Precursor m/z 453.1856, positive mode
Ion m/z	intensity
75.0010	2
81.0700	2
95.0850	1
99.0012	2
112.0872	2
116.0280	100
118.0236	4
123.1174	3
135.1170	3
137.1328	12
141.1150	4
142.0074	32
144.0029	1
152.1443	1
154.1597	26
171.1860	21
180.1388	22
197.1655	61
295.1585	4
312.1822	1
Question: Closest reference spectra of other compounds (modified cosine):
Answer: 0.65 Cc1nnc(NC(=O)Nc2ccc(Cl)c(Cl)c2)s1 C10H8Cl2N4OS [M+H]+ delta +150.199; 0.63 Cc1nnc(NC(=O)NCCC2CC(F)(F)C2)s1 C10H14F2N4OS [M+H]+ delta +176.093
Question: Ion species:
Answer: [M+H]+
Question: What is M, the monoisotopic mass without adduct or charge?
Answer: 452.1777
Question: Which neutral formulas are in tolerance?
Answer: C26H24N6S (0.0 ppm), C18H28N8O2S2 (+1.5 ppm), C16H33N6O3PS2 (-2.2 ppm), C22H26F2N2O6 (+5.4 ppm), C22H38Cl2OS2 (+9.3 ppm); 237 CHNOPSFCl formulas within 10 ppm
Question: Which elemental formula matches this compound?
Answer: C18H28N8O2S2
Question: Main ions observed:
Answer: 197.1655 C11H21N2O+, 142.0074 C4H4N3OS+, 116.0280 C3H6N3S+
Question: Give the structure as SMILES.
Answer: n1nc(NC(=O)NC2CC(C)(C)CC(C)(CNC(=O)Nc3nnc(C)s3)C2)sc1C
Question: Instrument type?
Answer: Bruker timsTOF Pro 2
Question: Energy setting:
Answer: 40 eV
Question: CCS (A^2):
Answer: 206.8
